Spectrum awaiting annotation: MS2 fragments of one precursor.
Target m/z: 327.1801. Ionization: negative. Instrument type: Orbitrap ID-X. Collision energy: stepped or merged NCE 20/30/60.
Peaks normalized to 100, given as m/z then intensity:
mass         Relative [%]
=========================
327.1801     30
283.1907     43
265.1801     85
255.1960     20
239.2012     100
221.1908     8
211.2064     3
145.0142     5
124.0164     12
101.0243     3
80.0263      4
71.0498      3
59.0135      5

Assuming [M-H]-, subtracting the adduct gives 327.1801 + 1.0073 = 328.1874 Da for the neutral.
15 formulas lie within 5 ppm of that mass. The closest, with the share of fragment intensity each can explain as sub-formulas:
C18H29FO2S +0.4 ppm, 42%
C11H29N4O5P -0.5 ppm, 58%
C12H29ClN4O4 -1.1 ppm, 47%
C15H30F2O3S -3.0 ppm, 92%
C17H28O6 -3.7 ppm, 100%
Best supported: C17H28O6, mass error -3.7 ppm, RDBE 4.
What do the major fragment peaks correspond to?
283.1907 C16H27O4-, loss of carbon dioxide (CO2)
265.1801 C16H25O3-, loss of CH2O3
255.1960 C15H27O3-, loss of C2O3
239.2012 C15H27O2-, loss of C2O4
221.1908 C15H25O-, loss of C2H2O5
124.0164 C6H4O3-, loss of C11H23O3
59.0135 C2H3O2-, loss of C15H24O4; acetate or sugar cross-ring ion
Each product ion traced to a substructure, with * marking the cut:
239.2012 *C(CCCCCCCCCC)C1(*)CCC(=O)O1
What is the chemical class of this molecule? Tricarboxylic acids and derivatives
So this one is Spiculisporic acid, C17H28O6, with SMILES CCCCCCCCCCC(C(=O)O)C1(C(=O)O)CCC(=O)O1.
Note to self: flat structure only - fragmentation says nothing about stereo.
